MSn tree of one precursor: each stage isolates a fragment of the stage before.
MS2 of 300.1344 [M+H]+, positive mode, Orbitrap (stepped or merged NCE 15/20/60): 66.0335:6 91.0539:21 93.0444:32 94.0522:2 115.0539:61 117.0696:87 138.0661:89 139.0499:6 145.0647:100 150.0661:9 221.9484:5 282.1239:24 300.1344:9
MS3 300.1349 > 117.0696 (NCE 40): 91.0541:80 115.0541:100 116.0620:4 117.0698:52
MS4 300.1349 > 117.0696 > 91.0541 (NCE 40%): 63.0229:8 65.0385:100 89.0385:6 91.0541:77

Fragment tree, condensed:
C16H18N3O3+ -(C7H9N3O3)-> C9H9+ -(C2H2)-> C7H7+
What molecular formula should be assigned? C16H17N3O3. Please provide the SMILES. Cc1cc(C(=O)NCC(Cc2ccccc2)C(=O)O)ncn1.
